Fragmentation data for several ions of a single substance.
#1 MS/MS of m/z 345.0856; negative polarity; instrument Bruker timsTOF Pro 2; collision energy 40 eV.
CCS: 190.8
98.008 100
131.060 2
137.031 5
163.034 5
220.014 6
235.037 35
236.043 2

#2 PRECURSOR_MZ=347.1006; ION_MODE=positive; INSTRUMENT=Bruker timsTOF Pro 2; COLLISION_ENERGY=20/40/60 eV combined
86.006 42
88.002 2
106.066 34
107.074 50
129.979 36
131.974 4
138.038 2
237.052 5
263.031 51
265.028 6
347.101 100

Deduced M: 346.0929 from 345.0856 as [M-H]-; 346.0933 from 347.1006 as [M+H]+.
Composition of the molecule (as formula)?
C16H18N4OS2
Major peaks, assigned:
from the [M+H]+ precursor, 263.031 C12H11N2OS2+, 129.979 C4H4NS2+, 107.074 C7H9N+, 106.066 C7H8N+, 86.006 C3H4NS+
Structure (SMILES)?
Cc1csc(Sc2ccc(NC(=O)NCC(C)C#N)c(C)c2)n1
Common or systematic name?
3-(2-cyano-2-methylethyl)-1-{2-methyl-4-[(4-methyl-1,3-thiazol-2-yl)sulfanyl]phenyl}urea
